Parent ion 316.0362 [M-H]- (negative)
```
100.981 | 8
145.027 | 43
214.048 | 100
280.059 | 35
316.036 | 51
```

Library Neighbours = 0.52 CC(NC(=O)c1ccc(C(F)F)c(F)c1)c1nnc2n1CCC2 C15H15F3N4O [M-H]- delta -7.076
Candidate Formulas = C14H11ClF3NO2 (+1.4 ppm), C9H11N5O6S (+1.5 ppm), C11H13Cl2N5O2 (-3.6 ppm), C10H4F5N7 (-4.3 ppm), C12H13FNO6P (-9.4 ppm); 75 CHNOPSFCl formulas within 10 ppm
Formula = C14H11ClF3NO2
Precursor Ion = C14H10ClF3NO2-
Name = 5-chloro-N-{1-[4-(trifluoromethyl)phenyl]ethyl}furan-2-carboxamide
Smiles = CC(NC(=O)c1ccc(Cl)o1)c1ccc(C(F)(F)F)cc1
Instrument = Bruker timsTOF Pro 2
Collision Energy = 20 eV
Ccs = 170.7
